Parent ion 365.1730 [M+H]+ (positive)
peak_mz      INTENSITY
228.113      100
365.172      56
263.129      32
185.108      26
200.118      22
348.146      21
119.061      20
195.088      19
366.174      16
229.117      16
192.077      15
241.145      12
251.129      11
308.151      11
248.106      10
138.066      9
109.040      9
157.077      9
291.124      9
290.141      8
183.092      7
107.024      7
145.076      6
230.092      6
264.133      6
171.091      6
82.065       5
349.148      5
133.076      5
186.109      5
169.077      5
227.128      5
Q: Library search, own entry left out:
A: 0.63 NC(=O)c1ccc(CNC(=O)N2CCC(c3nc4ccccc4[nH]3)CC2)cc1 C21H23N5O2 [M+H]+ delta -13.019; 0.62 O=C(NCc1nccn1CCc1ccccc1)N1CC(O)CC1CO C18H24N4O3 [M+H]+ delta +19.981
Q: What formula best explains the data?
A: C19H20N6O2
Q: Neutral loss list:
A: H3N (ammonia) to 348.146
Q: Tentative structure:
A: Cn1c(N2CCC(c3nc4ccccc4[nH]3)CC2)c(C#N)c(=O)n(C)c1=O
Q: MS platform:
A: Bruker timsTOF Pro 2
Q: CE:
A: 40 eV
Q: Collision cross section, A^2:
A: 188.6
